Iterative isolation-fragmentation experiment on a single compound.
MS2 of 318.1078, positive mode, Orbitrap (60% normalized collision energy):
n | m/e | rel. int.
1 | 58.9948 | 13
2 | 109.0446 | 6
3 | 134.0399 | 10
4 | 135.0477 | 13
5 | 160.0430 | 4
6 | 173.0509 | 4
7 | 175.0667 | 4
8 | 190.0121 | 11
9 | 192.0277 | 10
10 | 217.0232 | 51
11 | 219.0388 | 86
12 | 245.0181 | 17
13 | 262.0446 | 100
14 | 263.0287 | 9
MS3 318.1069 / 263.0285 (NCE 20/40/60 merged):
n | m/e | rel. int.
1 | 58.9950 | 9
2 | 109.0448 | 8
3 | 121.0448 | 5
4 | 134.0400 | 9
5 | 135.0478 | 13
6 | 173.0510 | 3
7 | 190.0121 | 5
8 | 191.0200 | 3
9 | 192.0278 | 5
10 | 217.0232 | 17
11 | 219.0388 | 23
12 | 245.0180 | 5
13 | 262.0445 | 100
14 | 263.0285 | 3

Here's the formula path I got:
C16H17FN3OS+, minus CH10FN gives C15H7N2OS+
{"adduct": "[M+H]+", "formula": "C16H16FN3OS", "smiles": "CC(C)(C)NC(=O)c1csc2nc(-c3ccc(F)cc3)cn12"}
